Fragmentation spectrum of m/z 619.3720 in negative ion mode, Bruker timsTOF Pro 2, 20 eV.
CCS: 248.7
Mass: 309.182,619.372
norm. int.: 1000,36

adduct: [2M-H]-
neutral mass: 310.1893
formula: C16H26N2O4
fragments: 309.182 C16H25N2O4-
